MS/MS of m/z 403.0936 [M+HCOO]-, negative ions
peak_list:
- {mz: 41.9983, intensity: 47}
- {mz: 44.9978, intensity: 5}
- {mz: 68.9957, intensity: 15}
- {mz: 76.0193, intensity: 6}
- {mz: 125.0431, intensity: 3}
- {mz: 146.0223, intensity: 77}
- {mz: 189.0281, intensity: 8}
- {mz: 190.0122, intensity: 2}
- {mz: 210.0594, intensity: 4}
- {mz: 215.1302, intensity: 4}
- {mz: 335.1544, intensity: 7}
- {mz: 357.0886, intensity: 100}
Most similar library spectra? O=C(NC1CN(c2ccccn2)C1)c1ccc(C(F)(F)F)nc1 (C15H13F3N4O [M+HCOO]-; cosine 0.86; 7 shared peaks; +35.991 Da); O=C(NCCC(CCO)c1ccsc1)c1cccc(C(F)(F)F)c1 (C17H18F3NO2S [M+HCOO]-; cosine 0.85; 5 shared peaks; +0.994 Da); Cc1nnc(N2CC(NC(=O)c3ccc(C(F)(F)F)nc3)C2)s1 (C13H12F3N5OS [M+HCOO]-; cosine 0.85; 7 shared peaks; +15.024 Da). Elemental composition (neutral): C16H17F3N2O2S. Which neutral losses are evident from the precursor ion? CH2O2 (formic acid from the adduct) to 357.0886. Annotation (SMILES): O=C(NCCC(CCO)c1cccs1)c1ccc(C(F)(F)F)nc1. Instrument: Orbitrap ID-X, MSn scans merged into one pseudo-MS2. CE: merged NCE 15/20/40/60.
